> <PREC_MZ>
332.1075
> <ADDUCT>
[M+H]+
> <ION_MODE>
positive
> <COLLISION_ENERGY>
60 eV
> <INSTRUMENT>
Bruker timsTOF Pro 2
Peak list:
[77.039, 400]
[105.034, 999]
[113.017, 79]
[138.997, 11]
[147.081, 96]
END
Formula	C16H17N3O3S
Smiles	NC(=O)Cc1csc(NC(=O)C2(c3ccccc3)CCCO2)n1
